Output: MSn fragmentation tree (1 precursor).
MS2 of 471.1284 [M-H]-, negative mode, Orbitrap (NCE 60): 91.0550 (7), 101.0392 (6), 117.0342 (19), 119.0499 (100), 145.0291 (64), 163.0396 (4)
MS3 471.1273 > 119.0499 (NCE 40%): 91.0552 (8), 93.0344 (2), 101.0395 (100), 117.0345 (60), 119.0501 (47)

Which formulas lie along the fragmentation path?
C24H23O10- -(C16H16O9)-> C8H7O-
{"formula": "C24H24O10", "class": "Lipids and lipid-like molecules > Fatty Acyls > Fatty acyl glycosides", "smiles": "O=C(C=Cc1ccc(O)cc1)OCC1OC(OC(=Cc2ccccc2)C(=O)O)C(O)C(O)C1O"}
